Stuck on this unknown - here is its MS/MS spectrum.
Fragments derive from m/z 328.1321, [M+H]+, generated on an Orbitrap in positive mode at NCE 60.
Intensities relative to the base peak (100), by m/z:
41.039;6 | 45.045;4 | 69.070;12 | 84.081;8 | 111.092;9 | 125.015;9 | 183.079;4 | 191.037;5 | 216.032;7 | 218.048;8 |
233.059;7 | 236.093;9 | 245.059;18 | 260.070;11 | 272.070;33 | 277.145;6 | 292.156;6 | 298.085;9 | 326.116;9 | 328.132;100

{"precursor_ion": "C17H19ClN5+", "diagnostic_ions": "125.015 = chlorobenzyl; 84.081 = tetrahydropyridinium (piperidine type)", "formula": "C17H18ClN5", "rdbe": "11", "groups": "aniline nitrogen; benzene ring; piperidine; pyrazole; pyrimidine; aryl chloride", "smiles": "n1cc2c(N3CCCCC3)ncnc2n1-c1ccc(Cl)cc1C"}
